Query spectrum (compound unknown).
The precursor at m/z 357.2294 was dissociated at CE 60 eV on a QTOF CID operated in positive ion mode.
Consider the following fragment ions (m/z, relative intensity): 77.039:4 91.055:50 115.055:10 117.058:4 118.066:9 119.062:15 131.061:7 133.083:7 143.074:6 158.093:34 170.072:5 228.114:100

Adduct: [M+H]+
Formula: C20H28N4O2
Smiles: Cc1nc(C(=O)NC2CCOC(C)(C)C2)nn1-c1ccccc1C(C)C
